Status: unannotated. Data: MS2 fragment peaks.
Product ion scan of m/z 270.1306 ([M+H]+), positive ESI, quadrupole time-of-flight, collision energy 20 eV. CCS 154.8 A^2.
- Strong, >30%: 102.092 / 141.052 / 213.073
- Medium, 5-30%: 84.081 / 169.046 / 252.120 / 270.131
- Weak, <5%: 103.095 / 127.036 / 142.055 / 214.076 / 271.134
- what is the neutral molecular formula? C14H17F2NO2
- Resolved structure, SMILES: O=C(CCc1c(F)cccc1F)N(CCO)C1CC1
